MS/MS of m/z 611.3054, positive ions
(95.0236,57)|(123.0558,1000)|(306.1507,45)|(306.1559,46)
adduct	[2M+H]+
formula	C14H19N5O3
precursor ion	C28H39N10O6+
fragments	306.1559 C14H20N5O3+, 123.0558 C6H7N2O+, 95.0236 C4H3N2O+
smiles	O=C(c1cnn(CC)c1)N1CCOC(C)C1c1nc(C)no1
instrument	Bruker timsTOF Pro 2
collision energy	40 eV
ccs	241.2
